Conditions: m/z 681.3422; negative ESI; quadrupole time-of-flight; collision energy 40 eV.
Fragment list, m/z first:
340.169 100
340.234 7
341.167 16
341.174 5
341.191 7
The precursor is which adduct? [2M-H]-
Neutral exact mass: 341.1739
Elemental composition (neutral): C19H23N3O3
Give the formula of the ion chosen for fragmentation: C38H45N6O6-
